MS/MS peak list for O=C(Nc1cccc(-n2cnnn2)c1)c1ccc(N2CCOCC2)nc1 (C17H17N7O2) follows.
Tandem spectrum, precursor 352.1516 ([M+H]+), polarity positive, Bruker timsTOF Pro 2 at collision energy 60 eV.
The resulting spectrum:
strong (>30%): 78.034 92.049 117.045 119.061 147.056
medium (5-30%): 90.034 118.053 120.045 132.055 133.040 136.076 191.082
CCS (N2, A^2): 177.7
